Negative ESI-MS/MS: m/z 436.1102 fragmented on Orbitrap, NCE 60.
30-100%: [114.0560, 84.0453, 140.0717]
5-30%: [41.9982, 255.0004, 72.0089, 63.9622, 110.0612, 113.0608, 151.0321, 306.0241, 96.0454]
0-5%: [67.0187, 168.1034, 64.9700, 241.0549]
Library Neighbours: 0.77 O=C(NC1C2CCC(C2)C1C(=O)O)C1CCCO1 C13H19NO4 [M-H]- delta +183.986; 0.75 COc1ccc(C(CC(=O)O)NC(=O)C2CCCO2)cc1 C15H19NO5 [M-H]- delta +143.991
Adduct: [M-H]-
Neutral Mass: 437.1176
Formula: C20H24ClN3O4S
Fragments: 255.0004 C10H8ClN2O2S-, 140.0717 C7H10NO2-, 114.0560 C5H8NO2-, 110.0612 C6H8NO-, 84.0453 C4H6NO-, 72.0089 C2H2NO2-, 63.9622 O2S-, 41.9982 CNO-
Smiles: C1CC(NC(=O)C2CCCO2)CCN1C1=NS(=O)(=O)C(c2cccc(Cl)c2)=C1C
Name: N-{1-[5-(3-CHLOROPHENYL)-4-METHYL-1,1-DIOXIDO-3-ISOTHIAZOLYL]-4-PIPERIDINYL}TETRAHYDRO-2-FURANCARBOXAMIDE
